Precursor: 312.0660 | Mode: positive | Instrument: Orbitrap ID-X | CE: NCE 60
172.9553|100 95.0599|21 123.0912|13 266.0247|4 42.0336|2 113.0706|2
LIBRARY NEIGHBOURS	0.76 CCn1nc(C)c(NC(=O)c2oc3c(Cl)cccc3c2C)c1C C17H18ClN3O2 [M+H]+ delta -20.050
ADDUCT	[M+H]+
CANDIDATE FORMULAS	C13H9N7OS (-0.7 ppm), C14H15Cl2N3O (-1.6 ppm), C11H18ClNO5S (-2.2 ppm); 33 CHNOPSFCl formulas within 5 ppm
FORMULA	C14H15Cl2N3O
PRECURSOR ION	C14H16Cl2N3O+
SMILES	CCn1nc(C)c(NC(=O)c2c(Cl)cccc2Cl)c1C
